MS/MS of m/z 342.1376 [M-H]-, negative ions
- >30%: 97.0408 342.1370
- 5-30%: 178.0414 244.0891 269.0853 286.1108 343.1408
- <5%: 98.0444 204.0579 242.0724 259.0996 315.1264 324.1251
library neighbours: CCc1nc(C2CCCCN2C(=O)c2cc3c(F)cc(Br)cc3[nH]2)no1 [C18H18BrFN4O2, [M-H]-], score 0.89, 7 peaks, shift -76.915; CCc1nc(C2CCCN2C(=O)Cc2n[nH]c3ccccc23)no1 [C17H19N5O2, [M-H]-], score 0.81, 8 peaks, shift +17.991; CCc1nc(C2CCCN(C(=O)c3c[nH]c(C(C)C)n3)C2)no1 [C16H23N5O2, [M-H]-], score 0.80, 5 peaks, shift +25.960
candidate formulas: C17H18FN5O2 (+1.2 ppm), C9H19F6N5O2 (+1.7 ppm), C13H23F2NO7 (+1.8 ppm), C14H19F2N5O3 (-2.1 ppm), C9H19F2N7O5 (+9.6 ppm); 48 CHNOPSFCl formulas within 10 ppm
formula: C17H18FN5O2
rdbe: 11
groups: amide; benzene ring; piperidine; imidazole; aryl fluoride
smiles: CCc1nc(C2CCCCN2C(=O)c2cc(F)cc3[nH]cnc23)no1
instrument: Bruker timsTOF Pro 2
collision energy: 20 eV
ccs: 182.7
